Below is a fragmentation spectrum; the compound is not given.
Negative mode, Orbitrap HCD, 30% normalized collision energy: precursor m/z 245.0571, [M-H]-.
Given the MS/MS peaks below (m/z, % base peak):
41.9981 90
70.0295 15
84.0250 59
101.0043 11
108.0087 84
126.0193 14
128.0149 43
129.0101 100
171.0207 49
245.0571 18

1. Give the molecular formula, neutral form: C9H11FN2O5
2. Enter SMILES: C1(O)C(O)C(C)OC1n1cc(F)c(=O)[nH]c1=O
3. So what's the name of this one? doxifluridine
